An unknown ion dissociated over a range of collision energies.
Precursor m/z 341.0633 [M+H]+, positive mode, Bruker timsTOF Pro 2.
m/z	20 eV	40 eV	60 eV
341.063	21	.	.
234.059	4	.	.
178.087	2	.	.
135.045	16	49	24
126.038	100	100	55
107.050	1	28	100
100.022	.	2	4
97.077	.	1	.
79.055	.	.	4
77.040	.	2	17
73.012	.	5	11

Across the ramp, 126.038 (C6H8NS+) is the base peak at the low end and 107.050 (C7H7O+) at the high end.
Annotate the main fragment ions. 135.045 C8H7O2+; 126.038 C6H8NS+; 107.050 C7H7O+; 77.040 C6H5+
Provide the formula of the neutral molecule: C14H16N2O4S2
Can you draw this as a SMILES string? Cc1csc(C(C)NS(=O)(=O)Cc2ccc(C(=O)O)cc2)n1
What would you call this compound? 4-({[1-(4-methyl-1,3-thiazol-2-yl)ethyl]sulfamoyl}methyl)benzoic acid
